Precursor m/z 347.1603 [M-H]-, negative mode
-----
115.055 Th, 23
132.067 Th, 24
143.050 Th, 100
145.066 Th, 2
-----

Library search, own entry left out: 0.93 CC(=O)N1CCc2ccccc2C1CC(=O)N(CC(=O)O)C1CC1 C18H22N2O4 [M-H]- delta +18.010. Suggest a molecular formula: C18H24N2O5. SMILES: COCCN(CC(=O)O)C(=O)CC1c2ccccc2CCN1C(C)=O. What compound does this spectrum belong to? 2-[2-(2-acetyl-1,2,3,4-tetrahydroisoquinolin-1-yl)-N-(2-methoxyethyl)acetamido]acetic acid. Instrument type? Bruker timsTOF Pro 2. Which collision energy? 60 eV. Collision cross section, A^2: 182.8.
